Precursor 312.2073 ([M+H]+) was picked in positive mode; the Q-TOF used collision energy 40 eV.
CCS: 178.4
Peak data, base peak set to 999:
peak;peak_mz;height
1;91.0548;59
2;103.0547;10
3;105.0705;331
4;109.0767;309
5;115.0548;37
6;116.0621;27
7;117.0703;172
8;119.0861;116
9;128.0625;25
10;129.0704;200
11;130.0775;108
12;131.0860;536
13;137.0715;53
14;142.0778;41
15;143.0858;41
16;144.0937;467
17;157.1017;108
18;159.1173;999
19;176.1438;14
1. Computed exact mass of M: 311.1998
2. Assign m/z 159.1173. C12H15+
3. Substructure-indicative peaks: 91.0548 = benzyl/tropylium
4. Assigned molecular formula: C19H25N3O
5. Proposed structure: Cc1ccc2c(c1)CN(C(=O)C(C)c1cnn(C)c1)C(C)(C)C2
6. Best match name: 2-(1-methyl-1H-pyrazol-4-yl)-1-(3,3,7-trimethyl-1,2,3,4-tetrahydroisoquinolin-2-yl)propan-1-one
